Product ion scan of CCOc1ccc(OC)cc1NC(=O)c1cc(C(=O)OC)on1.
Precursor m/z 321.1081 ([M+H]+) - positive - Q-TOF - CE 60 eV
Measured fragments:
Big peaks (30-100%) | 138.0554,110.0604,96.0452,95.0495,95.0371
Mid-size peaks (5-30%) | 187.0505,175.0464,161.0717,159.0559,154.0141,151.0274,144.0321,124.0396,123.0442,120.0447,118.0526,116.0374,91.0547,79.0187,77.0391
